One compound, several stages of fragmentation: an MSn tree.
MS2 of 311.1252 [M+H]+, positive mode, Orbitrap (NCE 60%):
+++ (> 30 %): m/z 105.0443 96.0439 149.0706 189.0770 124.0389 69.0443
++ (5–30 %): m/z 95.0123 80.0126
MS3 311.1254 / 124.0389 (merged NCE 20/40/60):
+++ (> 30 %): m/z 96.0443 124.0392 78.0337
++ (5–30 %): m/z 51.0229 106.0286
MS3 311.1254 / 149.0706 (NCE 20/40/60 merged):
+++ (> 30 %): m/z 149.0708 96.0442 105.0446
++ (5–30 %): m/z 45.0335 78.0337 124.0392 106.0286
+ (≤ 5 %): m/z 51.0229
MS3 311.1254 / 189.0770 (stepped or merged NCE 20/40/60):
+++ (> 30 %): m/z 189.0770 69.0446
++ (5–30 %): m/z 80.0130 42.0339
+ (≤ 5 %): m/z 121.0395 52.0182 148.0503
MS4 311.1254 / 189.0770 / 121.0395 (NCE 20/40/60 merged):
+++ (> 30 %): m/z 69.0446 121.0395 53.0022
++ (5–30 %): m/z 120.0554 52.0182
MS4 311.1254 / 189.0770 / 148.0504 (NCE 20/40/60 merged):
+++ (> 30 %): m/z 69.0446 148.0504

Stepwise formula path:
C15H15N6O2+, minus C7H6N4O gives C8H9N2O+
C15H15N6O2+, minus C6H6N2O gives C9H9N4O+, minus C3H4N2 gives C6H5N2O+
C15H15N6O2+, minus C6H6N2O gives C9H9N4O+, minus C2H3N gives C7H6N3O+
Q: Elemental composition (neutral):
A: C15H14N6O2
Q: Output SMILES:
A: O=C(NCCn1nc(-n2cccn2)ccc1=O)c1ccccn1
